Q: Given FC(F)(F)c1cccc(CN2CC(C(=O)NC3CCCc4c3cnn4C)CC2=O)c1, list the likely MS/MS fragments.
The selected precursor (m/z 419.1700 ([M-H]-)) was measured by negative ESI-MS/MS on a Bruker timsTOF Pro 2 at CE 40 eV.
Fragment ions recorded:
232.110 : 1.000, 98.025 : 0.679, 285.086 : 0.060, 256.058 : 0.057, 97.016 : 0.056, 204.113 : 0.050, 244.108 : 0.032, 172.038 : 0.030, 124.040 : 0.029
Ion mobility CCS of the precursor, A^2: 198.9
